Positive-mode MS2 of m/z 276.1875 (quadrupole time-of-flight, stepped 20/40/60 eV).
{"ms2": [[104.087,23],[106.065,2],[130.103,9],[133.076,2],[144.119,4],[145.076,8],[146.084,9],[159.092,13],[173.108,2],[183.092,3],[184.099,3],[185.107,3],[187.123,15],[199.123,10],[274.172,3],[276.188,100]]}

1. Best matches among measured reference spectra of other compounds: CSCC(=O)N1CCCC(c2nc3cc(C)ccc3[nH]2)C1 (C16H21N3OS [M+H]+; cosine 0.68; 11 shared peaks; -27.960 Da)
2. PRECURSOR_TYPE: [M+H]+
3. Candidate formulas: C16H22FN3 (+1.6 ppm), C15H27ClFN (-5.0 ppm), C8H21N9O2 (-5.8 ppm), C11H25N5OS (+8.1 ppm); 6 CHNOPSFCl formulas within 10 ppm
4. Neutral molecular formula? C16H22FN3
5. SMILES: Cc1ccc2[nH]c(C3CCCN(CCCF)C3)nc2c1
